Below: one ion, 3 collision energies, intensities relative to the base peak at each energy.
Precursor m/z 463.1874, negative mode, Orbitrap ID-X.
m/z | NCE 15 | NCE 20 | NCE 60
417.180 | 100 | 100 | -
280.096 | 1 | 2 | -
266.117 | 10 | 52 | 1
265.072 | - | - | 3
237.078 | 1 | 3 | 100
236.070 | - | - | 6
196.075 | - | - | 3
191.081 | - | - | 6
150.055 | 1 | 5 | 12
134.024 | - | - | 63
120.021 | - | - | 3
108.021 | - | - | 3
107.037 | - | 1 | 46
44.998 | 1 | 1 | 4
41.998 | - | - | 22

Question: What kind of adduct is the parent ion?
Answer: [M+HCOO]-
Question: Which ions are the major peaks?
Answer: 150.055 C8H8NO2-, 134.024 C7H4NO2-, 107.037 C6H5NO-, 41.998 CNO-
Question: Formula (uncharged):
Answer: C25H26N2O4
Question: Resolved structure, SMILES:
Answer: N(C(=O)C(Cc1ccccc1)NC(=O)c1ccc(OC)cc1)c1ccc(OCC)cc1
